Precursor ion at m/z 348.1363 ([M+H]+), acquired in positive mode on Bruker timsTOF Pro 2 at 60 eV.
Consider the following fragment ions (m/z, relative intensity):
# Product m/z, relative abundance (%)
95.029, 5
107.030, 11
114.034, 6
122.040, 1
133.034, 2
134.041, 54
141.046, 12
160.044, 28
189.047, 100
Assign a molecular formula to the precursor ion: C17H19FN3O4+
Assignment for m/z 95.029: C6H4F+
What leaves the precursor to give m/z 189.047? C7H13NO3
Which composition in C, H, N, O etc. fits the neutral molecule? C17H18FN3O4
Please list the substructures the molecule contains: carboxylic acid, amide, benzene ring, pyrazole, aryl fluoride
Predicted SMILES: c1c(F)cccc1-n1ccc(C(=O)N(CC(=O)O)C2CCOCC2)n1
